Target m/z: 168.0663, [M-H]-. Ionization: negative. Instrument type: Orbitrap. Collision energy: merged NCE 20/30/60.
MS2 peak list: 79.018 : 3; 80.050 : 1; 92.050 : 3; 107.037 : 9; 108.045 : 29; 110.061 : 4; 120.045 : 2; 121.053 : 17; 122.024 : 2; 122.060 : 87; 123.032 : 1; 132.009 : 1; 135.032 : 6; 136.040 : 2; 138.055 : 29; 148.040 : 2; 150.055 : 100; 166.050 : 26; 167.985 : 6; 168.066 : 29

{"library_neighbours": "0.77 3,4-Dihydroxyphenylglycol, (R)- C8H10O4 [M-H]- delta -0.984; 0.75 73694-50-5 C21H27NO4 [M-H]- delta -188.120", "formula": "C8H11NO3", "name": "pyridoxine", "smiles": "Cc1ncc(CO)c(CO)c1O", "reported_from": "Homo sapiens, Escherichia coli"}
